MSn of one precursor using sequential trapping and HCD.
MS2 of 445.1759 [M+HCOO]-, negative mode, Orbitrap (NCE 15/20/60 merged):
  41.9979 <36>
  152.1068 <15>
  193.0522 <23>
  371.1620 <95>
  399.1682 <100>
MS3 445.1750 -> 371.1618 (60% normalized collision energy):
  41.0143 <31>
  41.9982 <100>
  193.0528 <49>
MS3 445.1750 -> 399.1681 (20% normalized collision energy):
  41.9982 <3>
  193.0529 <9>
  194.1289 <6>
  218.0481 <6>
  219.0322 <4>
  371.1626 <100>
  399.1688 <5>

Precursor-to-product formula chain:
C21H26ClN6O3- -(CH2O2)-> C20H24ClN6O-
{"formula": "C20H25ClN6O", "class": "Indoles and derivatives / Indoles", "smiles": "O=C(CC1(Cn2cnnn2)CCCCC1)NCCc1c[nH]c2ccc(Cl)cc12"}
